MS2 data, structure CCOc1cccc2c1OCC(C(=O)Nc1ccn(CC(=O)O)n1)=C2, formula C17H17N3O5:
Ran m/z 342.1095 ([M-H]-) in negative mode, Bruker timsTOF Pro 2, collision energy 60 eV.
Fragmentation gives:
94.029 = 4 = C5H4NO-; 108.022 = 7 = C4H2N3O-; 109.028 = 5 = C6H5O2-; 118.042 = 3 = C6H4N3-; 119.050 = 27 = C8H7O-; 121.041 = 6; 129.035 = 4 = C9H5O-; 130.045 = 4; 131.046 = 3; 145.028 = 3 = C9H5O2-; 146.037 = 100 = C7H4N3O-; 147.044 = 57 = C9H7O2-; 154.066 = 2 = C11H8N-; 172.042 = 4 = C10H6NO2-; 183.029 = 2; 198.031 = 2; 199.048 = 4; 225.031 = 5; 225.066 = 4 = C13H9N2O2-
Collision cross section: 194.9
